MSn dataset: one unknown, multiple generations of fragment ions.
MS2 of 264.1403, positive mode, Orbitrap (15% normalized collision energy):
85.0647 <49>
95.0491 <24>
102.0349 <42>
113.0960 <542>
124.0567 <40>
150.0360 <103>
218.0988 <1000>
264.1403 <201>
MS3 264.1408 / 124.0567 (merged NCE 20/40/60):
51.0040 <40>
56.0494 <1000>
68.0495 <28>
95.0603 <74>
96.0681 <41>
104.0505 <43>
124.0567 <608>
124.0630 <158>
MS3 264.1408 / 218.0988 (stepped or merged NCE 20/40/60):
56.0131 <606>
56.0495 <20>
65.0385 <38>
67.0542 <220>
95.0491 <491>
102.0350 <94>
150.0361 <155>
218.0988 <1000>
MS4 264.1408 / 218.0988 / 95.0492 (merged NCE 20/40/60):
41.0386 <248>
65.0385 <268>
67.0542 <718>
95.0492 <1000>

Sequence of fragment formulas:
C12H20F2NO3+, minus C8H12O2 gives C4H8F2NO+
C12H20F2NO3+, minus C2H6O gives C10H14F2NO2+, minus C4H7F2NO gives C6H7O+
adduct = [M+H]+
formula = C12H19F2NO3
smiles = C1C(OC(F)F)CN1C(=O)C1(OCC)CCCC1
